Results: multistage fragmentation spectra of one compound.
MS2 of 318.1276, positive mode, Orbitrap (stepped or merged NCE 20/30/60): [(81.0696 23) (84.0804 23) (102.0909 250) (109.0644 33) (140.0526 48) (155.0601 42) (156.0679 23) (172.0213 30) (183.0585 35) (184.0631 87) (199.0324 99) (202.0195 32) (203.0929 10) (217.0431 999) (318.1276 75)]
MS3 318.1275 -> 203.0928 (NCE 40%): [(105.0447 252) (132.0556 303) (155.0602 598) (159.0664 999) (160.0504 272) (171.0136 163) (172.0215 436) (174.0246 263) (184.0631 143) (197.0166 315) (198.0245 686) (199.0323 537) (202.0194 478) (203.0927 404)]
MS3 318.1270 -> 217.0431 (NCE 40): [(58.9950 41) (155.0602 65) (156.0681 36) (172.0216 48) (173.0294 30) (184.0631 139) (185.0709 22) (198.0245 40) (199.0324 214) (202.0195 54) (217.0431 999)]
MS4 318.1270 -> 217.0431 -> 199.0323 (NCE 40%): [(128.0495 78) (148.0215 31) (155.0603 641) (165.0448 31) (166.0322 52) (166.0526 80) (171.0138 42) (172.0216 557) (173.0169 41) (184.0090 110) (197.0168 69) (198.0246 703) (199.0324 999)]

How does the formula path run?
C16H20N3O2S+ -(C5H11NO)-> C11H9N2OS+ -(H2O)-> C11H7N2S+
adduct: [M+H]+
formula: C16H19N3O2S
smiles: Cc1ccc(-c2ncccc2NC(=O)N2CCCC2CO)s1
